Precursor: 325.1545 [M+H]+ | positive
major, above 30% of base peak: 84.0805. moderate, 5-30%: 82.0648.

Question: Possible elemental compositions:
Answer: C14H21ClN6O (+2.1 ppm), C13H21N6O2P (+2.7 ppm), C9H21ClF4N6 (+6.1 ppm), C13H22F2N2O5 (-7.6 ppm), C11H21FN4O6 (+8.4 ppm); 43 CHNOPSFCl formulas within 10 ppm
Question: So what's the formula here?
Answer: C14H21ClN6O
Question: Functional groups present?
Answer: amide, tertiary amine, piperazine, pyrrolidine, pyrimidine, aryl chloride
Question: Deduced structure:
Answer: C1CN(c2ncnc(N)c2Cl)CCN1C(=O)C1CCCN1C
Question: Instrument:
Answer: Bruker timsTOF Pro 2
Question: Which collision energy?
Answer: 40 eV
Question: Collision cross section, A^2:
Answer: 175.7
